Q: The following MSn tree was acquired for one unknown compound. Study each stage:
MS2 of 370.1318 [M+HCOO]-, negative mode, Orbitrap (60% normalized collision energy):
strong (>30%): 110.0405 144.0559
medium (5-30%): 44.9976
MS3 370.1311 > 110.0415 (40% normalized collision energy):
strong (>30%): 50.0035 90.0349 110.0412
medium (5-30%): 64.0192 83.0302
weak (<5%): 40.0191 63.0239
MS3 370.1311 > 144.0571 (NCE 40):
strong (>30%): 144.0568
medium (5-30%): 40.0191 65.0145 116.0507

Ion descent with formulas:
C18H17FN5O3- -(C12H12N4O3)-> C6H5FN-
C18H17FN5O3- -(C10H11FN2O3)-> C8H6N3-
What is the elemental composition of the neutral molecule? C17H16FN5O
Predicted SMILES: O=C(NCCn1ccc(-c2ccccn2)n1)Nc1ccc(F)cc1
